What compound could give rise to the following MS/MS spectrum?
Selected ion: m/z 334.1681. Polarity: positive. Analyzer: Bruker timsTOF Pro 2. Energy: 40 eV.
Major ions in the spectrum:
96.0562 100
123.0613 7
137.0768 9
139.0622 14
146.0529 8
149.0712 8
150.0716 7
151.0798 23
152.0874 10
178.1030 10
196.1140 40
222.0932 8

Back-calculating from [M+H]+, 334.1681 - 1.0073 yields a neutral mass of 333.1608 Da.
Entry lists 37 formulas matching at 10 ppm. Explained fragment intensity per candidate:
C13H21F2N5O3 -1.3 ppm, 97%
C16H20FN5O2 +2.2 ppm, 100%
C11H21ClFN9 +4.7 ppm, 93%
C13H24FN5O2S -8.0 ppm, 94%
Top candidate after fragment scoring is C16H20FN5O2 at +2.2 ppm with RDBE 9.
Assign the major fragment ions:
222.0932 C12H13FNO2+, loss of C4H8N4
196.1140 C11H15FNO+, loss of C5H6N4O
178.1030 C11H13FN+, loss of C5H8N4O2
152.0874 C9H11FN+, loss of C7H10N4O2
151.0798 C9H10FN+, loss of C7H11N4O2
137.0768 C9H10F+, loss of C7H11N5O2
96.0562 C4H6N3+, loss of C12H15FN2O2
Result: 2-(4-fluoro-3-methylphenyl)-N-[(1-methyl-1H-1,2,4-triazol-3-yl)methyl]morpholine-4-carboxamide | C16H20FN5O2 | Cc1cc(C2CN(C(=O)NCc3ncn(C)n3)CCO2)ccc1F
